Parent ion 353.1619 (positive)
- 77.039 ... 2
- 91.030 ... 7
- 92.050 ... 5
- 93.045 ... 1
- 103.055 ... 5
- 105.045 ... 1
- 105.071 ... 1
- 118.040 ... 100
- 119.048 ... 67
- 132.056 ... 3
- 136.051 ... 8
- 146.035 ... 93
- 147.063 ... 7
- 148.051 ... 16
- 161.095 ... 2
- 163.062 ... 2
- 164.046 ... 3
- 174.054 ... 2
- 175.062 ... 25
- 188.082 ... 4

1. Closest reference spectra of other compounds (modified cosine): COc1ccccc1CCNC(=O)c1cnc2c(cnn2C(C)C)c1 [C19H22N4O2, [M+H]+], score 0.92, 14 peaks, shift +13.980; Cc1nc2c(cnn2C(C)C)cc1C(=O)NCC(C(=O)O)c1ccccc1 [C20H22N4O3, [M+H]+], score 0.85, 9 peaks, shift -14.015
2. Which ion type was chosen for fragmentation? [M+H]+
3. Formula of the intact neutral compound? C19H20N4O3
4. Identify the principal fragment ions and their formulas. 146.035 C7H4N3O+; 119.048 C8H7O+; 118.040 C6H4N3+
5. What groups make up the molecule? carboxylic acid; amide; benzene ring; pyridine; pyrazole
6. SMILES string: CC(C)n1ncc2cc(C(=O)NCC(C(=O)O)c3ccccc3)cnc21
7. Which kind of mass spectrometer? Bruker timsTOF Pro 2
8. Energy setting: 60 eV
9. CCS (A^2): 190.5
